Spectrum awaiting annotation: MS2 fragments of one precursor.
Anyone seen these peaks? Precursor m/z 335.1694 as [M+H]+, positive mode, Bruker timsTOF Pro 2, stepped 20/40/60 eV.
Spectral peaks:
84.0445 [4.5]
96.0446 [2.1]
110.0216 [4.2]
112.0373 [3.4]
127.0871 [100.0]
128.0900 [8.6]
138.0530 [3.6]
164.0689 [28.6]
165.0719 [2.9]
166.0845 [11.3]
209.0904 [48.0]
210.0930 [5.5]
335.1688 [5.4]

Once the [M+H]+ adduct is accounted for, M = 335.1694 - 1.0073 = 334.1621 Da.
Even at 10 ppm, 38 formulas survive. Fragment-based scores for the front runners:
C14H21F3N4O2 +1.4 ppm, 96%
C12H18N10O2 +2.1 ppm, 94%
C10H23N8O3P -2.8 ppm, 96%
C12H26N6OS2 +3.5 ppm, 96%
C17H20F2N4O +4.8 ppm, 96%
Peak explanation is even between C14H21F3N4O2 and C10H23N8O3P. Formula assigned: C14H21F3N4O2 (+1.4 ppm, RDBE 5).
Explained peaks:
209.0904 C8H12F3N2O+, loss of C6H10N2O
166.0845 C7H11F3N+, loss of C7H11N3O2
164.0689 C7H9F3N+, loss of C7H13N3O2
138.0530 C5H7F3N+, loss of C9H15N3O2
127.0871 C6H11N2O+, loss of C8H11F3N2O
110.0216 C3H3F3N+, loss of C11H19N3O2
84.0445 C4H6NO+, loss of C10H16F3N3O
Fragment-to-structure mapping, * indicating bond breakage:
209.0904 *C(=O)NCC1CCN(CC(F)(F)F)C1
166.0845 *CC1CCN(CC(F)(F)F)C1
164.0689 *CC1CCN(CC(F)(F)F)C1
138.0530 *CCN(C*)CC(F)(F)F
What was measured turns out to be C(F)(F)(F)CN1CCC(CNC(=O)N(C)Cc2cc(C)on2)C1, i.e. C14H21F3N4O2.
